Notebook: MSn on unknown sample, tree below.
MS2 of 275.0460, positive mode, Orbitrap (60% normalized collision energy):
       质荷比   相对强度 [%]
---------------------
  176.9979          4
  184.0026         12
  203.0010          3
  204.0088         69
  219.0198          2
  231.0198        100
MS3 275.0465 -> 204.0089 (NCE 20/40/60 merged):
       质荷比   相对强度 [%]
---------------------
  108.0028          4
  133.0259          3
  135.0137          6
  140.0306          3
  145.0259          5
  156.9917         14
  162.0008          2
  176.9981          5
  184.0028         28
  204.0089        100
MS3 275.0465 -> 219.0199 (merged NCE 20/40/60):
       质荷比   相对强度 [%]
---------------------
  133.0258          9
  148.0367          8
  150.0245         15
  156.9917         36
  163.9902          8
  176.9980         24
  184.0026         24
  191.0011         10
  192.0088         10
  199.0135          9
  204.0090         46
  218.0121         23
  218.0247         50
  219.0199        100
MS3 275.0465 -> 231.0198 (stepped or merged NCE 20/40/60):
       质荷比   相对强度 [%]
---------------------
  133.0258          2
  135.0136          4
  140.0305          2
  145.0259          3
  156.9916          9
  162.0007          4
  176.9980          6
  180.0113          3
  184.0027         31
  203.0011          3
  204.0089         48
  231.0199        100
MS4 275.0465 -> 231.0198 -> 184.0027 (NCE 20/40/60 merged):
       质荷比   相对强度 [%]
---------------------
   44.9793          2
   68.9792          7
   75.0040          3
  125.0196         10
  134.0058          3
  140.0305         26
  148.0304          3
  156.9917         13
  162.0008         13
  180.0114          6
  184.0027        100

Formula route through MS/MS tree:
C11H10F3N2OS+ -(C3H5NO)-> C8H5F3NS+
C11H10F3N2OS+ -(C3H4O)-> C8H6F3N2S+
C11H10F3N2OS+ -(C2H4O)-> C9H6F3N2S+ -(CH2FN)-> C8H4F2NS+
Precursor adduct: [M+H]+. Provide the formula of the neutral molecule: C11H9F3N2OS. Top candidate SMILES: OC1CN(c2nc3cc(C(F)(F)F)ccc3s2)C1.
